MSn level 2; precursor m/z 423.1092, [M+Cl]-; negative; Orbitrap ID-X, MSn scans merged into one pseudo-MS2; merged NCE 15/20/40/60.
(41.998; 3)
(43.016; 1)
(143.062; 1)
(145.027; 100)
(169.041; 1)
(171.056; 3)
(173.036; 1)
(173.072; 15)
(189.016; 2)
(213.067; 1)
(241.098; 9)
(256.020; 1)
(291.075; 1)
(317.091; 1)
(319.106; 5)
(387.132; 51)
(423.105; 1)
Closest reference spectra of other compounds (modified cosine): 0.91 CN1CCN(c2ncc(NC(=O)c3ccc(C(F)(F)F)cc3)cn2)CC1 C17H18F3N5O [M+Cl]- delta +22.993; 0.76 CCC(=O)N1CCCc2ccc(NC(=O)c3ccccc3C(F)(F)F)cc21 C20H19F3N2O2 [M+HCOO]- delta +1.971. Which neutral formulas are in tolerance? C21H19F3N2O2 (-0.2 ppm), C15H27ClF2N2O3S (-0.3 ppm), C24H18F2N2O (+2.8 ppm), C10H22ClFN8O5 (+3.2 ppm), C15H24N4O6S (-4.8 ppm); 63 CHNOPSFCl formulas within 5 ppm. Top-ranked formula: C21H19F3N2O2. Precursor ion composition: C21H19ClF3N2O2-. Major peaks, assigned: 387.132 C21H18F3N2O2-, 319.106 C17H14F3N2O-, 173.072 C10H9N2O-, 171.056 C10H7N2O-, 145.027 C7H4F3-, 41.998 CNO-. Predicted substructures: amide, benzene ring, trifluoromethyl. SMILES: C(F)(F)(F)c1ccc(C(=O)Nc2ccc3c(c2)N(C(=O)C2CC2)CCC3)cc1.
